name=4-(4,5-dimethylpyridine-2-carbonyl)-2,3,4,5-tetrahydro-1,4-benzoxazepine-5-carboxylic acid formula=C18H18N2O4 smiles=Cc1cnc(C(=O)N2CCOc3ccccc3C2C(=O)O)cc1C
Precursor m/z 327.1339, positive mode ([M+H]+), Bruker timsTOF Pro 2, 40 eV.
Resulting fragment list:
Masse 77.040 Int. 6 = C6H5+
Masse 79.055 Int. 6 = C6H7+
Masse 106.066 Int. 100 = C7H8N+
Masse 124.077 Int. 4
Masse 133.077 Int. 22 = C8H9N2+
Masse 134.061 Int. 14 = C8H8NO+
Masse 148.077 Int. 22 = C9H10NO+
Masse 177.103 Int. 36 = C10H13N2O+
CCS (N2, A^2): 175.8
